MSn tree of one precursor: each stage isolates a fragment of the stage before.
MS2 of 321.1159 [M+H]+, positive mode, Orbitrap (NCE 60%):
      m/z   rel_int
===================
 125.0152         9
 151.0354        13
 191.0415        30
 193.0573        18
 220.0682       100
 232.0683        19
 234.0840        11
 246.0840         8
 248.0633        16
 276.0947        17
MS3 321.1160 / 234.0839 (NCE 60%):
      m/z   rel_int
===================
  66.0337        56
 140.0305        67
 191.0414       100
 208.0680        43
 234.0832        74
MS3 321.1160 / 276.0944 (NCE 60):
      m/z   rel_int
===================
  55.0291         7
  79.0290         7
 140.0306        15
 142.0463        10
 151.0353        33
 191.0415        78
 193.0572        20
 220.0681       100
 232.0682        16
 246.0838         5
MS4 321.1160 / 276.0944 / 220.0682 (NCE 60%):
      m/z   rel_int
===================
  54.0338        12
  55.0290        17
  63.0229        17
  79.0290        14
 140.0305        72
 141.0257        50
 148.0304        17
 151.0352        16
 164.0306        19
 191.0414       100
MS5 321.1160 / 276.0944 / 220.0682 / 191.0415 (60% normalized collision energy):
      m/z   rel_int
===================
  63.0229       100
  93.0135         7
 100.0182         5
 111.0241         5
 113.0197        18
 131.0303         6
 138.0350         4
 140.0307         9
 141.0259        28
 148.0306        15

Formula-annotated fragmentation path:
C15H15F2N4O2+, minus C3H5NO2 gives C12H10F2N3+
C15H15F2N4O2+, minus CH3NO gives C14H12F2N3O+, minus C3H4O gives C11H8F2N3+, minus CH3N gives C10H5F2N2+
1. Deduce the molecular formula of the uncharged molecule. C15H14F2N4O2
2. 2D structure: NC(=O)C1CN(c2ccc(-c3c(F)cccc3F)nn2)CCO1
